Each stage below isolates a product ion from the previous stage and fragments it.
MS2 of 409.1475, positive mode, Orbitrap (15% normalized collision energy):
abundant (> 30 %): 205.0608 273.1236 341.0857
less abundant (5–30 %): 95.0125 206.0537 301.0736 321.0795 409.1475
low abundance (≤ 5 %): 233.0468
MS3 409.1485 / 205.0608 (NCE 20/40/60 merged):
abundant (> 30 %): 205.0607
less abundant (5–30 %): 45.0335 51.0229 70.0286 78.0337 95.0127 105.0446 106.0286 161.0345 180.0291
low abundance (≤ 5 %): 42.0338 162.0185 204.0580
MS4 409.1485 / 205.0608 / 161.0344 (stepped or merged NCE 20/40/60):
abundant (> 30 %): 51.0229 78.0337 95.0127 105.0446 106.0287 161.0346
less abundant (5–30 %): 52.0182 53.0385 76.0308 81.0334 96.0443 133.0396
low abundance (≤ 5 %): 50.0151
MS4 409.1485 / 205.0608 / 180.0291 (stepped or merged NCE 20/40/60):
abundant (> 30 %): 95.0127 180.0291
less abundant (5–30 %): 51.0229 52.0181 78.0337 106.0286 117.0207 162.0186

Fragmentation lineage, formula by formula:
C19H20F3N4O3+, minus C9H11F3N2 gives C10H9N2O3+, minus C2H4O gives C8H5N2O2+
1. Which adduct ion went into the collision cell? [M+H]+
2. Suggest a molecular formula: C19H19F3N4O3
3. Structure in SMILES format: O=C(c1cc(-c2ccco2)on1)N(CCn1ccc(C(F)(F)F)n1)C1CCCC1
